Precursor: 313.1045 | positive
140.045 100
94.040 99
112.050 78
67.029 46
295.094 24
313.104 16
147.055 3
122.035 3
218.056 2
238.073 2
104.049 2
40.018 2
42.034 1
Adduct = [M+H]+
Neutral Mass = 312.0971
Candidate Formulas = C14H17F5S (+0.4 ppm), C14H12N6O3 (+0.4 ppm), C11H21O8P (-0.6 ppm), C11H16ClF3N4O (+2.4 ppm); 32 CHNOPSFCl formulas within 5 ppm
Formula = C14H12N6O3
Fragments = 295.094 C14H11N6O2+; 147.055 C8H7N2O+; 122.035 C5H4N3O+; 94.040 C4H4N3+
Smiles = Nc1nccnc1C(=O)Nc1cccc(N2C(=O)CNC2=O)c1
Instrument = Orbitrap ID-X
Collision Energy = stepped or merged NCE 20/30/60
